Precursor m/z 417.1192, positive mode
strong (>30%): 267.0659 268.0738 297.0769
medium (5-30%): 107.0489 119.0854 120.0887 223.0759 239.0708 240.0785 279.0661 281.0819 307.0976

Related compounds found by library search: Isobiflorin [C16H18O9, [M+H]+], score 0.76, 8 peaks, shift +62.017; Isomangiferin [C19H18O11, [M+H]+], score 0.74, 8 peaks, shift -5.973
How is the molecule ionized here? [M+H]+
Formula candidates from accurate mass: C21H20O9 (+2.9 ppm), C15H18F6N4OS (+3.3 ppm), C22H19ClF2N2O2 (+3.9 ppm); 115 CHNOPSFCl formulas within 5 ppm
Composition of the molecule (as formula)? C21H20O9
Identify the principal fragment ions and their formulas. 297.0769 C17H13O5+, 281.0819 C17H13O4+, 268.0738 C16H12O4+, 267.0659 C16H11O4+, 239.0708 C15H11O3+
What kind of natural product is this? Shikimates and Phenylpropanoids; Isoflavonoids
Structure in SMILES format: O=c1c(-c2ccc(O)cc2)coc2c(C3OC(CO)C(O)C(O)C3O)c(O)ccc12
Annotated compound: Puerarin
In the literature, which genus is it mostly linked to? Pueraria
Instrument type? Orbitrap ID-X
Collision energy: NCE 60
